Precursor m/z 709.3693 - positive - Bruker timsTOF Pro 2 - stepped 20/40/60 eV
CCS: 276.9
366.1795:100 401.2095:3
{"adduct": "[2M+Na]+", "formula": "C19H25N3O3", "fragments": "366.1795 C19H25N3NaO3+"}
